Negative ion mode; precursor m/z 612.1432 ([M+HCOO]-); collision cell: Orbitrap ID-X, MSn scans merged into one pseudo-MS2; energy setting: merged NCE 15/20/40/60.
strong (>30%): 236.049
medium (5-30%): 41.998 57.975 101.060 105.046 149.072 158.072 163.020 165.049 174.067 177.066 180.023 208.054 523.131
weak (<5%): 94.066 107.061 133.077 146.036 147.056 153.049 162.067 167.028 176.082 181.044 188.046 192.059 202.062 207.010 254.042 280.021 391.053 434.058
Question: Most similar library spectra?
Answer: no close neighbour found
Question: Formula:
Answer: C23H29N5O8S2
Question: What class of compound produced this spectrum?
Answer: Beta lactams
Question: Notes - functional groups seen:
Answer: ester, amide, lactam, carbamate, thioether, thiazole
Question: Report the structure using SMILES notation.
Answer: CCC=C(C(=O)NC1C(=O)N2C(C(=O)OCOC(=O)C(C)(C)C)=C(COC(N)=O)CSC12)c1csc(N)n1
Question: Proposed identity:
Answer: Cefcapene pivoxil
